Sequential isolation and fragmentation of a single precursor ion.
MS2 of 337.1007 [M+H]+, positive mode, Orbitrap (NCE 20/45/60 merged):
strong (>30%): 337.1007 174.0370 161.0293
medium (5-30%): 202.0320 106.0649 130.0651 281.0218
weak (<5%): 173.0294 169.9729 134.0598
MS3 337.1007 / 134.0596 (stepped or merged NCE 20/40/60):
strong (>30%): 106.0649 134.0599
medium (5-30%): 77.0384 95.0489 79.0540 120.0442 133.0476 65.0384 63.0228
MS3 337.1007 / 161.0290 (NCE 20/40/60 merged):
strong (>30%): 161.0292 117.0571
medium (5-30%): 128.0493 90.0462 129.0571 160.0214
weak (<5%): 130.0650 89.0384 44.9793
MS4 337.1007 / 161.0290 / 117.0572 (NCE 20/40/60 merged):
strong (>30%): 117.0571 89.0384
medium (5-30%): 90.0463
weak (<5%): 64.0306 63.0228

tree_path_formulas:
C19H17N2O2S+, minus C11H9NOS gives C8H8NO+
C19H17N2O2S+, minus C10H10NO2 gives C9H7NS+, minus CS gives C8H7N+
formula: C19H16N2O2S
smiles: CC(=O)Nc1ccc(C(=O)CSc2cccc3cccnc23)cc1
